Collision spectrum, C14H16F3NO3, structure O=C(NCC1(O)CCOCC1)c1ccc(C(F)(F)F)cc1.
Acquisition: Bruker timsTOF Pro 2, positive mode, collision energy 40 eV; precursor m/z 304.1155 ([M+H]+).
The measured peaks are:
79.055:4 80.050:3 96.083:3 97.065:25[C6H9O+] 127.037:4 145.028:15[C9H5O2+] 173.021:100[C8H4F3O+] 174.031:2 192.020:3
CCS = 168.6
